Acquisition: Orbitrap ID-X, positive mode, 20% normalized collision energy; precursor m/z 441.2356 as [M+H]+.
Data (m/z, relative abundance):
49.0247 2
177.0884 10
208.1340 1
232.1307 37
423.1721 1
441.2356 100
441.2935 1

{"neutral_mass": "440.2284", "formula": "C21H28N8O3", "fragments": "232.1307 C10H14N7+; 177.0884 C7H9N6+", "smiles": "COc1ccc(CCNC(=O)CN2CCN(c3ncnc4c3nnn4C)CC2)cc1OC"}
